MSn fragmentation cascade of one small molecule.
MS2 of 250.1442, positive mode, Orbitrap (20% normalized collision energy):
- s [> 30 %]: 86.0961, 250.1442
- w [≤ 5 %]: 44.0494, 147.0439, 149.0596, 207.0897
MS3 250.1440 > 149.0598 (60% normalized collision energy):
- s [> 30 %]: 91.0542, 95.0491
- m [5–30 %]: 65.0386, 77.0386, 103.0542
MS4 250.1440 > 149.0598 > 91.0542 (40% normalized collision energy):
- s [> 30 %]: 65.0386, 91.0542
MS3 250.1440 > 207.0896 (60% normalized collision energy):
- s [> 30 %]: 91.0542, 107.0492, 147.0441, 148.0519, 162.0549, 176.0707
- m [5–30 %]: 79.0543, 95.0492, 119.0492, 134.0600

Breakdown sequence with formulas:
C14H20NO3+ -(C5H11NO)-> C9H9O2+ -(C2H2O2)-> C7H7+
C14H20NO3+ -(C3H7)-> C11H13NO3+
Adduct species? [M+H]+. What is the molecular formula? C14H19NO3. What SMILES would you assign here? CCCN1CCOC2c3cc(O)ccc3OCC21.
